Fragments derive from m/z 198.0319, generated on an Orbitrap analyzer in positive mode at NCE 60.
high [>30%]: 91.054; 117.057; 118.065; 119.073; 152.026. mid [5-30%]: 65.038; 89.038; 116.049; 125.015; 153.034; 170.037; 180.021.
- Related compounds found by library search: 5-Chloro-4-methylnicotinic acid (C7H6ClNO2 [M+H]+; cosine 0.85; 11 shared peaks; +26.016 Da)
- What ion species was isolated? [M+H]+
- Monoisotopic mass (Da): 197.0244
- what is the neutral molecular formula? C9H8ClNO2
- For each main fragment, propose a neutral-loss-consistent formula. 119.073 C8H9N+, 118.065 C8H8N+, 117.057 C8H7N+
- Proposed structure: O=C(O)c1cc2c(cc1Cl)NCC2
